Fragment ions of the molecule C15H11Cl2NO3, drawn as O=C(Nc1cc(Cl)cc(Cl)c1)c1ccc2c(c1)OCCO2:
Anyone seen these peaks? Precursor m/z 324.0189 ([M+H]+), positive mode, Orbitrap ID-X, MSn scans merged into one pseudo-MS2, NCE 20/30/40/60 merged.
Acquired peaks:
m/z (Th) | Abund | Annotation
:--- | :--- | :---
51.0229 | 7 | 
55.0178 | 15 | 
65.0385 | 6 | C5H5+
79.0177 | 11 | C5H3O+
79.0541 | 10 | C6H7+
107.0126 | 48 | C6H3O2+
123.0438 | 7 | C7H7O2+
137.0596 | 9 | C8H9O2+
153.0545 | 6 | 
163.0389 | 100 | C9H7O3+
324.0194 | 13 | C15H12Cl2NO3+
